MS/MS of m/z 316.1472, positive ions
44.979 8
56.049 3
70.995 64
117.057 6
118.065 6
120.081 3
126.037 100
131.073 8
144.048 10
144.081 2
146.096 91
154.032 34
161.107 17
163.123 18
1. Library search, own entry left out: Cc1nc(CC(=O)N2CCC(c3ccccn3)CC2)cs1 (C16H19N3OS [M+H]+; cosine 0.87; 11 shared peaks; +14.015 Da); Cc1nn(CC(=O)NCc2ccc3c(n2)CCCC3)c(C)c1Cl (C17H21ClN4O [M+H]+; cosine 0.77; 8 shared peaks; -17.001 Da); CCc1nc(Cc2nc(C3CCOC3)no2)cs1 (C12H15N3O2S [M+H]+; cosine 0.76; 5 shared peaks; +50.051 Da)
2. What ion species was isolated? [M+H]+
3. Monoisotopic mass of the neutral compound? 315.1405
4. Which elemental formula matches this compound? C17H21N3OS
5. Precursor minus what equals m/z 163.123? C7H7NOS
6. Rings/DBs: 9
7. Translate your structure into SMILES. CCc1nc(CC(=O)N2CCC(c3ccccn3)CC2)cs1
8. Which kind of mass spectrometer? Orbitrap ID-X
9. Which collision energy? NCE 60
